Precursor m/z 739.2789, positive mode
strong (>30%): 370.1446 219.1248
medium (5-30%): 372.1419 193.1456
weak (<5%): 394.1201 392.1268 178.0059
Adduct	[2M+H]+
Formula	C19H20ClN5O
Precursor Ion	C38H41Cl2N10O2+
Rdbe	12
Smiles	O=C(c1[nH]c2ccccc2c1Cl)N1CCC(c2nncn2C2CC2)CC1
Instrument	Bruker timsTOF Pro 2
Collision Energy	stepped 20/40/60 eV
Ccs	266.6
